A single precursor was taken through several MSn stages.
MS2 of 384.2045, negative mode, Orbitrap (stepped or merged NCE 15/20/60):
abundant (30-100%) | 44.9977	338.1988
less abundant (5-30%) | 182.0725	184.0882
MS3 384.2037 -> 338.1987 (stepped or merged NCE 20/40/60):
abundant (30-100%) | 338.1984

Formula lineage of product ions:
C20H26N5O3- -(CH2O2)-> C19H24N5O-
1. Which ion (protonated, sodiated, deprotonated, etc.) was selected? [M+HCOO]-
2. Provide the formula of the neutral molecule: C19H25N5O
3. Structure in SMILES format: Cc1ccc(Nc2cccc(C(=O)NCC3(C)CCNCC3)c2)nn1
